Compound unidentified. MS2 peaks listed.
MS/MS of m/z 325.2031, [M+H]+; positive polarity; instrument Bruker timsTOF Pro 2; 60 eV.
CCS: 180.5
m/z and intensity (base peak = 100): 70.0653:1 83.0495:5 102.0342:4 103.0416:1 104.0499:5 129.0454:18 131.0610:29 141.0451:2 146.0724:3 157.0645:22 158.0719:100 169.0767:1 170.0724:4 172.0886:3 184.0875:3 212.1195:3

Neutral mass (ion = [M+H]+): 325.2031 - 1.0073 = 324.1958 Da.
With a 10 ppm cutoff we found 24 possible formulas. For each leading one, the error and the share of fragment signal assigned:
C16H25FN4O2 -1.0 ppm, 24%
C19H24N4O +2.5 ppm, 98%
C17H29N2O2P -2.6 ppm, 23%
C12H21FN10 +7.3 ppm, 90%
C16H28N4OS -7.9 ppm, 23%
Record: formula C19H24N4O; mass accuracy +2.5 ppm; RDBE 10; chosen by fragment support.
Sub-formulas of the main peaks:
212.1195 C13H14N3+, loss of C6H11NO
172.0886 C10H10N3+, loss of C9H15NO
170.0724 C10H8N3+, loss of C9H17NO
158.0719 C9H8N3+, loss of C10H17NO
131.0610 C8H7N2+, loss of C11H18N2O
129.0454 C8H5N2+, loss of C11H20N2O
104.0499 C7H6N+, loss of C12H19N3O
83.0495 C5H7O+, loss of C14H18N4
Matched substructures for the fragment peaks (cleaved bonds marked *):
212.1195 *C1CCN(c2ncnc3ccccc23)CC1
131.0610 *c1ncnc2ccccc12
129.0454 *c1ncnc2ccccc12
83.0495 *C(=O)C1CC1C
Matched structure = N,2-dimethyl-N-[1-(quinazolin-4-yl)piperidin-4-yl]cyclopropane-1-carboxamide, C19H24N4O, n1cnc2ccccc2c1N1CCC(N(C)C(=O)C2CC2C)CC1
Stereoisomers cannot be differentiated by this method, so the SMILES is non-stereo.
